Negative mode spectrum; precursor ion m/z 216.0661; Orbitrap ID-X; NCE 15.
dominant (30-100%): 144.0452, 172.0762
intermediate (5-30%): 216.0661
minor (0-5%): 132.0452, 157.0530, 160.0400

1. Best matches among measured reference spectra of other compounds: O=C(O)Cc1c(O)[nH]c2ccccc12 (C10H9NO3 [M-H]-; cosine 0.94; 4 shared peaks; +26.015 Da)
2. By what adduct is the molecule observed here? [M-H]-
3. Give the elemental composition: C12H11NO3
4. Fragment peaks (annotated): 172.0762 C11H10NO-, 144.0452 C9H6NO-
5. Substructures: carboxylic acid, benzene ring, pyridine
6. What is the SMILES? CC(C(=O)O)n1ccc2ccccc2c1=O
